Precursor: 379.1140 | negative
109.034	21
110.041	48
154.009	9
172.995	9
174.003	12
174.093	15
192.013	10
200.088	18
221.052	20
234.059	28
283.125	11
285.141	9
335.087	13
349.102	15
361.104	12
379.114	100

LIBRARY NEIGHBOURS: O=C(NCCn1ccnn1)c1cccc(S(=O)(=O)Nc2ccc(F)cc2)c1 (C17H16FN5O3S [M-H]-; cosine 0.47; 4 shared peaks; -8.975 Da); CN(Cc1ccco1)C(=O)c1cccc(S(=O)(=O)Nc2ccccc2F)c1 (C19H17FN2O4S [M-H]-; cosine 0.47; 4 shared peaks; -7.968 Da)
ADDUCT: [M-H]-
NEUTRAL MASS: 380.1206
FORMULA: C18H21FN2O4S
FRAGMENTS: 349.102 C17H18FN2O3S-; 234.059 C12H12NO2S-; 110.041 C6H5FN-
NEUTRAL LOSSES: CH2O (formaldehyde) to 349.102
GROUPS: amide, alcohol, aniline nitrogen, sulfonamide, benzene ring, aryl fluoride
SMILES: CCN(CCO)C(=O)c1cc(S(=O)(=O)Nc2ccc(F)cc2)ccc1C
INSTRUMENT: Bruker timsTOF Pro 2
COLLISION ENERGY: 40 eV
CCS: 183.6
